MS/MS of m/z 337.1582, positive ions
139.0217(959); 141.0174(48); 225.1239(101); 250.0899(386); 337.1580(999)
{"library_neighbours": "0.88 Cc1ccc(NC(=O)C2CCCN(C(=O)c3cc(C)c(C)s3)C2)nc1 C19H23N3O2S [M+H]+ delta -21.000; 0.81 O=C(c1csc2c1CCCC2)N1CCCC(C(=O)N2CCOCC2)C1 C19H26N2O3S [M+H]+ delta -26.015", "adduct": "[M+H]+", "neutral_mass": "336.1508", "formula": "C17H24N2O3S", "rdbe": "7", "name": "4-[1-(2,5-dimethylthiophene-3-carbonyl)piperidine-3-carbonyl]morpholine", "smiles": "Cc1cc(C(=O)N2CCCC(C(=O)N3CCOCC3)C2)c(C)s1", "instrument": "Bruker timsTOF Pro 2", "collision_energy": "20 eV", "ccs": "179.8"}
